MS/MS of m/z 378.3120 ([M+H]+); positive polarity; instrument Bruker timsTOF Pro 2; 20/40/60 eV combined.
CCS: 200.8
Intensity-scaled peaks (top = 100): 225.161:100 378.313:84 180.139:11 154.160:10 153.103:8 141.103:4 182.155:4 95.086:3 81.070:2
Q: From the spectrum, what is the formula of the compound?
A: C22H39N3O2
Q: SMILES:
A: O=C(NCC1CCN(C2CCOCC2)CC1)N1CCC2(CCCCC2)CC1
